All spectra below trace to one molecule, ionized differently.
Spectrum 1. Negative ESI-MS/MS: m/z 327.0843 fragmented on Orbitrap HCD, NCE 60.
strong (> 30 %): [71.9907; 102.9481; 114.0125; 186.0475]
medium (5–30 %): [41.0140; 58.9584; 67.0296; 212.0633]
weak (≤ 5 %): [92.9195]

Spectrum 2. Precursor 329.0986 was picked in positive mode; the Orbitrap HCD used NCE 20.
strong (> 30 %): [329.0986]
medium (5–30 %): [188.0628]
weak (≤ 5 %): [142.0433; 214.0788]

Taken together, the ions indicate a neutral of 328.0916 from 327.0843 as [M-H]-, 328.0913 from 329.0986 as [M+H]+.
{"formula": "C12H14F2N6OS", "fragments": "from the [M+H]+ precursor, 188.0628 C7H8F2N3O+", "smiles": "Cc1nsc(N2CCN(c3nc(C(F)F)cc(=O)[nH]3)CC2)n1"}
